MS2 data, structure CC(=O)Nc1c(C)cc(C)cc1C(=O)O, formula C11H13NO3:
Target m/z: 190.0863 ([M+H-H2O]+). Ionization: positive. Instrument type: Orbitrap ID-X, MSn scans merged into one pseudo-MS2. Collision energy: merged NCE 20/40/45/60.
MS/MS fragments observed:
43.018	123
91.054	133
93.070	67
95.049	88
120.081	295
144.081	97
148.076	401
190.086	999
